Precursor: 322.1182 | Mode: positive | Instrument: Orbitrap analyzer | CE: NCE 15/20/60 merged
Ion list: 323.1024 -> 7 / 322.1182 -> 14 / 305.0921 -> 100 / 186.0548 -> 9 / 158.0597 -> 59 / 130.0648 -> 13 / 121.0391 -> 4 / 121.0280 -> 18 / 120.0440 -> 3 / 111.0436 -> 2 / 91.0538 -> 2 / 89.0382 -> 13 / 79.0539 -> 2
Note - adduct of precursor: [M+H]+. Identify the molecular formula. C18H15N3O3. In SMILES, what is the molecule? Cn1c(=O)cc(C(=O)Nc2ccc(C(N)=O)cc2)c2ccccc21.
